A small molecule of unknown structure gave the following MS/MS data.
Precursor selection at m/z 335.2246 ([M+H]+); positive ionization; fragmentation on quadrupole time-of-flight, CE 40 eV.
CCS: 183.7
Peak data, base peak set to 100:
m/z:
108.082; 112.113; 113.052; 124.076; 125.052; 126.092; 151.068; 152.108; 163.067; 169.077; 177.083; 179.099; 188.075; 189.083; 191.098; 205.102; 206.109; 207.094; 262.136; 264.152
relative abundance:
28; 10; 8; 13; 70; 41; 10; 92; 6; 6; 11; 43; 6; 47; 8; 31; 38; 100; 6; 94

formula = C18H27FN4O
rdbe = 7
smiles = O=C(NCCCN1CCCC1)C1CCN(c2ncccc2F)CC1
